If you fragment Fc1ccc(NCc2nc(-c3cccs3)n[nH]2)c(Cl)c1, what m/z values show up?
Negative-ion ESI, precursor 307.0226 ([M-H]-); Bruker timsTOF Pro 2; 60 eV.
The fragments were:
<5%: m/z 107.9894, 163.0202, 159.0361
5-30%: m/z 88.0185, 94.9950
>30%: m/z 108.0248, 144.0023
CCS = 246.0
